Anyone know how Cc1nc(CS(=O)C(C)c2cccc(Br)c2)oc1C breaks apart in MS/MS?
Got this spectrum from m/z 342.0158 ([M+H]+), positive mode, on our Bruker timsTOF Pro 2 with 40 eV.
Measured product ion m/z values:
78.047 33 C6H6+
103.055 81 C8H7+
104.062 799 C8H8+
110.061 757 C6H8NO+
111.068 999 C6H9NO+
160.043 97 C6H10NO2S+
182.981 285 C8H8Br+
Ion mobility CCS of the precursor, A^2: 160.2
